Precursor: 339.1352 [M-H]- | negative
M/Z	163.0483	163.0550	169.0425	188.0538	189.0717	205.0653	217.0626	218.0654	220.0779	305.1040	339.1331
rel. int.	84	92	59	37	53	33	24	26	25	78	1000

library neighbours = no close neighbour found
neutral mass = 340.1423
candidate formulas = C10H22FN6O4P (+0.2 ppm), C19H20N2O4 (+0.5 ppm), C12H26ClN4O3P (-1.8 ppm); 64 CHNOPSFCl formulas within 10 ppm
formula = C19H20N2O4
fragments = 305.1040 C19H15NO3-
smiles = Cc1ccccc1CC(CO)NC(=O)c1ccc2c(c1)OCC(=O)N2
instrument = Bruker timsTOF Pro 2
collision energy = stepped 20/40/60 eV
ccs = 196.9
